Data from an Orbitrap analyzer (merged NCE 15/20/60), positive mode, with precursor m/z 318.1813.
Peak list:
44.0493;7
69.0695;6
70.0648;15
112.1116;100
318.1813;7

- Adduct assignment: [M+H]+
- Interpreted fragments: 112.1116 C7H14N+, 70.0648 C4H8N+, 69.0695 C5H9+, 44.0493 C2H6N+
- Lost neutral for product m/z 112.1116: C10H10N2O3
- Give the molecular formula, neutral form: C17H23N3O3
- Rings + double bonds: 8
- Identify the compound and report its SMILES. COc1ccc(-c2noc(CN3CCC(C)CC3)n2)cc1OC
